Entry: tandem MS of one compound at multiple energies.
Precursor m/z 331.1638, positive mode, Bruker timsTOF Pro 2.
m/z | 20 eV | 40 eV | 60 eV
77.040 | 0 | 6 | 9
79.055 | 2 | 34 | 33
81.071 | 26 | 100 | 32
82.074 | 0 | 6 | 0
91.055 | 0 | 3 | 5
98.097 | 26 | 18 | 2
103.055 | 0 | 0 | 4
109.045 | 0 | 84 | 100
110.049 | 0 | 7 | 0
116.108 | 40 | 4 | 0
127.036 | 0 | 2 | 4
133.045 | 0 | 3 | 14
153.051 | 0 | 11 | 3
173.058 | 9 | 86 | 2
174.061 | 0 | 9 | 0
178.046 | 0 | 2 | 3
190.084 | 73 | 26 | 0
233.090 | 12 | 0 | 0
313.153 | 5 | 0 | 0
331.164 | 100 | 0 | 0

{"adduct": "[M+H]+", "formula": "C16H21F3N2O2", "smiles": "CC1(C)C(O)CC1NC(=O)NC(Cc1ccccc1)C(F)(F)F"}
